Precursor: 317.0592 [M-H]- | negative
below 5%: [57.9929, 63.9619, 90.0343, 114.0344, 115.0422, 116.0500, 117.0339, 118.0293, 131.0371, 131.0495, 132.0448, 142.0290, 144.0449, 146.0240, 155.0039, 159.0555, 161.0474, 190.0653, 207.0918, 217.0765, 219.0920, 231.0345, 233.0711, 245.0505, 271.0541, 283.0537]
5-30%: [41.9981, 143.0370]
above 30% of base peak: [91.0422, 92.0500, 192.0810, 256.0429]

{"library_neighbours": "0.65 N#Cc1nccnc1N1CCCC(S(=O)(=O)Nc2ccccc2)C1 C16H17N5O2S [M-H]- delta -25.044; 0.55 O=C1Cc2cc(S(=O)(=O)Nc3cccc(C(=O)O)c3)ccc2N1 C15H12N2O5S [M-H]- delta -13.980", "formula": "C15H14N2O4S", "fragments": "256.0429 C14H10NO2S-, 92.0500 C6H6N-, 91.0422 C6H5N-", "name": "Belinostat", "smiles": "O=C(C=Cc1cccc(S(=O)(=O)Nc2ccccc2)c1)NO", "instrument": "Orbitrap ID-X", "collision_energy": "NCE 60%"}
